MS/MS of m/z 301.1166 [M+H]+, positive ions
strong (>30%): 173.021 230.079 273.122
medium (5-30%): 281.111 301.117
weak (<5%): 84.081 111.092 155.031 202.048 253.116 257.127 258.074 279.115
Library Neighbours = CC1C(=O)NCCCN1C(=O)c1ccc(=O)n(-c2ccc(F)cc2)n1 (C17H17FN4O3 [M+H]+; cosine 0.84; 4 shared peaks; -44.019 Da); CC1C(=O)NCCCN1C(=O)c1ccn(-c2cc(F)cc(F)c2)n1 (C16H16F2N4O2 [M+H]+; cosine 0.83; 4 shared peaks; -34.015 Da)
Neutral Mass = 300.1086
Formula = C14H15F3N2O2
Precursor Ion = C14H16F3N2O2+
Fragments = 281.111 C14H15F2N2O2+; 273.122 C13H16F3N2O+; 230.079 C11H11F3NO+; 173.021 C8H4F3O+; 155.031 C8H5F2O+
Groups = amide; lactam; benzene ring; aryl fluoride
Name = 4-[3-(difluoromethyl)-2-fluorobenzoyl]-3-methyl-1,4-diazepan-2-one
Smiles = CC1C(=O)NCCCN1C(=O)c1cccc(C(F)F)c1F
Instrument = Bruker timsTOF Pro 2
Collision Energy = 20 eV
Ccs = 163.2
